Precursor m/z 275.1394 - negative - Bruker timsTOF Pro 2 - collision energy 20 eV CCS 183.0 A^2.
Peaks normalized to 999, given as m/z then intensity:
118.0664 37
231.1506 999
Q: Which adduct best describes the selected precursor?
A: [M-H]-
Q: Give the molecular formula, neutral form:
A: C15H20N2O3
Q: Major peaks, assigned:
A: 231.1506 C14H19N2O-; 118.0664 C8H8N-
Q: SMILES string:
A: OC(=O)C(c1ccccc1)N1CCCC(NC(C)=O)C1
